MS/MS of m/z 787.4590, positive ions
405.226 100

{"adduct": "[2M+Na]+", "formula": "C22H30N4O2", "instrument": "Bruker timsTOF Pro 2", "collision_energy": "40 eV", "ccs": "282.1"}
